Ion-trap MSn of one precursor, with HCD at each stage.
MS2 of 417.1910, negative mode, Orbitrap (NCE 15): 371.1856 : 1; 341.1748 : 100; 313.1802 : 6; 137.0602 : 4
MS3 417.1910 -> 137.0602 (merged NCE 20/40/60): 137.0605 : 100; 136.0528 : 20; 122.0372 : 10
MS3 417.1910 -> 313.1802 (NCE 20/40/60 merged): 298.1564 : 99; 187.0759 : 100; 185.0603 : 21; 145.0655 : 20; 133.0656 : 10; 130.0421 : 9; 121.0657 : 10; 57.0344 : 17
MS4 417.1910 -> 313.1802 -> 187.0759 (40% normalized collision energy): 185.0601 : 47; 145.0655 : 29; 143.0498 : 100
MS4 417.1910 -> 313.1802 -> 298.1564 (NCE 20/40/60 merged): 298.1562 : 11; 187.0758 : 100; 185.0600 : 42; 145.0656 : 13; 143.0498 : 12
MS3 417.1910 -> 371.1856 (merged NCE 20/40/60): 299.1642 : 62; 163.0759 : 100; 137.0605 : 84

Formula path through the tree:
C23H29O7- -(C15H20O5)-> C8H9O2-
C23H29O7- -(C3H4O4)-> C20H25O3- -(C8H14O)-> C12H11O2-
C23H29O7- -(C3H4O4)-> C20H25O3- -(CH3)-> C19H22O3-
C23H29O7- -(CH2O2)-> C22H27O5-
- What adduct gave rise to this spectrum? [M+HCOO]-
- Formula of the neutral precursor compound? C22H28O5
- Structure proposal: CC1CC2C3CCC4=CC(=O)C=CC4(C)C3C(=O)CC2(C)C1(O)C(=O)CO
- Annotated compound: meprednisone
